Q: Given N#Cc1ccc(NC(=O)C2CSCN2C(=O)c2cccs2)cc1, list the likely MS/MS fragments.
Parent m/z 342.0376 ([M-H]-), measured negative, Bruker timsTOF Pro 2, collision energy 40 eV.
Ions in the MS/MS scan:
227.0279; 7 C12H7N2OS-
212.0468; 16 C11H6N3O2-
203.0284; 15 C10H7N2OS-
169.9745; 11 C6H4NOS2-
169.0412; 3 C10H5N2O-
165.9969; 20 C7H4NO2S-
152.0181; 11 C7H6NOS-
143.0251; 5 C8H3N2O-
142.9625; 3
122.0063; 8 C6H4NS-
117.0458; 100 C7H5N2-
84.9755; 56 C3HOS-
82.9962; 25 C4H3S-
